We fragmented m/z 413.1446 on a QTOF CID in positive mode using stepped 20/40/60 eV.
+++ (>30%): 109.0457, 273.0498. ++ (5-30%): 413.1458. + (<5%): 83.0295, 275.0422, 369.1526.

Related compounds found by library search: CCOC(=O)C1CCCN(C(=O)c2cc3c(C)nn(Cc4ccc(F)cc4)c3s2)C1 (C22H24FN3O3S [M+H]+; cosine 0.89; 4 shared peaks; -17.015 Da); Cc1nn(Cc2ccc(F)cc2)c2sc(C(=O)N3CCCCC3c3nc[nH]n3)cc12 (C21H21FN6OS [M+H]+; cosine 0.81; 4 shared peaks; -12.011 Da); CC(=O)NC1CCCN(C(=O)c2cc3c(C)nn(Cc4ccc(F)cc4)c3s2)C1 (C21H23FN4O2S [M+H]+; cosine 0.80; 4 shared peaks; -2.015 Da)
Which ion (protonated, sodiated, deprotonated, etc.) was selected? [M+H-NH3]+
Neutral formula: C21H24FN5O2S
Key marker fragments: 109.0457 = fluorobenzyl
Which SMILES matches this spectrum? C1CCCN(C(=O)c2cc3c(C)nn(Cc4ccc(F)cc4)c3s2)C1CNC(N)=O
Name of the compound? [(1-{1-[(4-fluorophenyl)methyl]-3-methyl-1H-thieno[2,3-c]pyrazole-5-carbonyl}piperidin-2-yl)methyl]urea
